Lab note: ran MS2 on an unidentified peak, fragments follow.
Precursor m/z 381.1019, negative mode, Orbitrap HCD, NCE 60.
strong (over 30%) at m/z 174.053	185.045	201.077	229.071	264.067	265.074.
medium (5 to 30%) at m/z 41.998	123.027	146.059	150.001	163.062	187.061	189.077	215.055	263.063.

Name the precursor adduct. [M-H]-. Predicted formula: C19H18N4O3S. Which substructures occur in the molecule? amide, lactam, thioether, benzene ring, furan, pyrazole. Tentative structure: CSc1ccccc1C(=O)Nc1nn(C)c2c1C(c1ccco1)CC(=O)N2.
